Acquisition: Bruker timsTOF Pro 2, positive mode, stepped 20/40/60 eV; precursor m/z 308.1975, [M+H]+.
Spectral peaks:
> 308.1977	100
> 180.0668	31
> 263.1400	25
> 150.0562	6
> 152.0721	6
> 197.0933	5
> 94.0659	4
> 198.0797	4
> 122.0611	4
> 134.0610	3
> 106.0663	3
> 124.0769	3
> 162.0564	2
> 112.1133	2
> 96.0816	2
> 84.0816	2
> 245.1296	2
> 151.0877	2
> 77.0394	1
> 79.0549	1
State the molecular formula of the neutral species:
C16H25N3O3
Give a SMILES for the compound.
CN(C)C1(CNC(=O)c2coc(C3CCOCC3)n2)CCC1
